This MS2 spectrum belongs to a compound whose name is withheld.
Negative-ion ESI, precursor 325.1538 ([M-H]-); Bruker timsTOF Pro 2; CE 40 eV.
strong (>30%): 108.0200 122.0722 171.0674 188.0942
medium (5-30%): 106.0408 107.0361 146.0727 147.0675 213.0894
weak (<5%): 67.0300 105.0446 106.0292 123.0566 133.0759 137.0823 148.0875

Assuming [M-H]-, subtracting the adduct gives 325.1538 + 1.0073 = 326.1611 Da for the neutral.
38 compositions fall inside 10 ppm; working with C15H18N8O (+2.2 ppm; RDBE 11).
Assign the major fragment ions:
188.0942 C9H10N5-, loss of C6H7N3O
171.0674 C9H7N4-, loss of C6H10N4O
122.0722 C6H8N3-, loss of C9H9N5O
108.0200 C4H2N3O-, loss of C11H15N5
107.0361 C4H3N4-, loss of C11H14N4O
Match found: C15H18N8O / Cc1cc(C)nc(-n2nccc2NC(=O)NCCn2cccn2)n1
